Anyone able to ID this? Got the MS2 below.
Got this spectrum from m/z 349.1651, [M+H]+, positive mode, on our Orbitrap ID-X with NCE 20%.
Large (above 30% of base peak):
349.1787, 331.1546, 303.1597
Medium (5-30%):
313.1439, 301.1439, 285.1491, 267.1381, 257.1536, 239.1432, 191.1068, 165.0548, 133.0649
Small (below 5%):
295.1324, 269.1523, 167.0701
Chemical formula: C19H24O6
Assign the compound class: Steroid lactones
Translate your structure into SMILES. CC1=CC(=O)C(O)C2(C)C1CC(=O)C1(C)C3C(=O)OC(C3C)C(O)C12
Proposed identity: Eurycomalactone
